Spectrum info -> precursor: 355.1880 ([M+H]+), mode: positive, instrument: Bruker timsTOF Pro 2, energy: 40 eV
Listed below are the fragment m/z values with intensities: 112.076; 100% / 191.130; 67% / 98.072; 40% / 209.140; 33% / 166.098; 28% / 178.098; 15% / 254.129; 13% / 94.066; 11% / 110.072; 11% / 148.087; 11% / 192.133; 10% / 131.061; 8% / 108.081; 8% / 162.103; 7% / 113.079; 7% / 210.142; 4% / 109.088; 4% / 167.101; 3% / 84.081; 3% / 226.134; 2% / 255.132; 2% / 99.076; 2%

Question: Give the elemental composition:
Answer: C18H22N6O2
Question: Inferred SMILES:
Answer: C(c1nncn1C)C1(O)CCCN(Cc2nc(-c3ccccc3)no2)C1
Question: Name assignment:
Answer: 3-[(4-methyl-4H-1,2,4-triazol-3-yl)methyl]-1-[(3-phenyl-1,2,4-oxadiazol-5-yl)methyl]piperidin-3-ol
